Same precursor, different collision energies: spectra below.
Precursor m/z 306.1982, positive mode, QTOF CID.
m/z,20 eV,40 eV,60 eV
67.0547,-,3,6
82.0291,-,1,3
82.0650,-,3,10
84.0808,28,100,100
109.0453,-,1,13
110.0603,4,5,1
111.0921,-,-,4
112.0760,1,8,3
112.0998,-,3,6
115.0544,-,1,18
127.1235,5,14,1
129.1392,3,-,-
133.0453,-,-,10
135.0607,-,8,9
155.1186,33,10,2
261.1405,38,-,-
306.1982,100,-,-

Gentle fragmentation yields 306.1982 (C17H25FN3O+) as the main ion, while stronger fragmentation makes 84.0808 (C5H10N+) the main ion.
Ion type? [M+H]+. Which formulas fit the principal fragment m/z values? 261.1405 C15H18FN2O+; 155.1186 C8H15N2O+; 133.0453 C9H6F+; 127.1235 C7H15N2+; 115.0544 C9H7+; 109.0453 C7H6F+; 84.0808 C5H10N+. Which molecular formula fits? C17H24FN3O. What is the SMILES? CN(C)C1CCCN(C(=O)NC2CC2c2ccc(F)cc2)C1.
